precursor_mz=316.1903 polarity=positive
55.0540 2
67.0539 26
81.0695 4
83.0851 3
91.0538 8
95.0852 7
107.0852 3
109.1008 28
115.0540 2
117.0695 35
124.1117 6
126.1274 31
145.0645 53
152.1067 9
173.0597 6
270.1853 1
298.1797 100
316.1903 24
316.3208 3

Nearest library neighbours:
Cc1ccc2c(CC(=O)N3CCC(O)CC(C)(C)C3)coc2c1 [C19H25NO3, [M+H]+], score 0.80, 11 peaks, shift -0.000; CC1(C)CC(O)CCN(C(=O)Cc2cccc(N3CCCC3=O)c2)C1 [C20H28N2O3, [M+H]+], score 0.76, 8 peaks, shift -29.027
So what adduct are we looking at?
[M+H]+
Neutral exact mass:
315.1834
Candidate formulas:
C17H27F2NS (-0.6 ppm), C19H25NO3 (-1.3 ppm), C14H26ClN5O (+1.4 ppm); 12 CHNOPSFCl formulas within 5 ppm
Molecular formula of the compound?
C19H25NO3
Major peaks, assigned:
298.1797 C19H24NO2+, 145.0645 C10H9O+, 126.1274 C8H16N+, 117.0695 C9H9+, 109.1008 C8H13+
Ontology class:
Phenylpropanoic acids
Suggested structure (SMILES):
O=C(O)C(CC(=O)N1CC2CCCCC2C1)Cc1ccccc1
Best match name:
Mitiglinide
Instrument:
Orbitrap ID-X
CE:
NCE 20/60 merged
